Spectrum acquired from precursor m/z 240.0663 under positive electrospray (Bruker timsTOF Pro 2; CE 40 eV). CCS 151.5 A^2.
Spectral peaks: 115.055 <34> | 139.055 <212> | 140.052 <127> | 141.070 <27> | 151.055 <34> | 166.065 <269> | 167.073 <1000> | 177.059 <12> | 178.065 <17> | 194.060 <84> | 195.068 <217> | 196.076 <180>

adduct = [M+H]+
formula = C14H9NO3
smiles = O=C(O)c1ccc2noc(-c3ccccc3)c2c1
